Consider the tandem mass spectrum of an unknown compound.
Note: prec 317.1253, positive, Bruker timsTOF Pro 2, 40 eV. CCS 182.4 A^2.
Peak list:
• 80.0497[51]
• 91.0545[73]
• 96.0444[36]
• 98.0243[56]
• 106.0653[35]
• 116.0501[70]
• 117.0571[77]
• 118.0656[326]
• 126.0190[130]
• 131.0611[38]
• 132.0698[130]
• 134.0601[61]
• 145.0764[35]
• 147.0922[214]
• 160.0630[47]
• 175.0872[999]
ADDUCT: [M+H]+
FORMULA: C15H16N4O4
SMILES: COc1cc(C(=O)NC2CC(=O)N(C)C2c2cccnc2)on1
